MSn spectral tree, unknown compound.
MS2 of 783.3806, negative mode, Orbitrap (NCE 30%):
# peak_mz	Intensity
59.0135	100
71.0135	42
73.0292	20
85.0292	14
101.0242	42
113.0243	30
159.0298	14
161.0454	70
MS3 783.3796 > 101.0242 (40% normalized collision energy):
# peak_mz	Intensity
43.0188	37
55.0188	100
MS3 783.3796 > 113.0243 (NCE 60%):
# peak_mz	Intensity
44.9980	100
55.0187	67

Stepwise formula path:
C39H59O16- -(C35H54O13)-> C4H5O3-
C39H59O16- -(C34H54O13)-> C5H5O3-
- Fragmented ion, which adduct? [M+HCOO]-
- Neutral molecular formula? C38H58O14
- Connectivity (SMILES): COC1CC(OC2CCC3(C)C(CCC4C3CCC3(C)C(C5=CC(=O)OC5)C(OC(C)=O)CC43O)C2)OC(C)C1OC1OC(CO)C(O)C(O)C1O
- What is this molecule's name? Urechitoxin
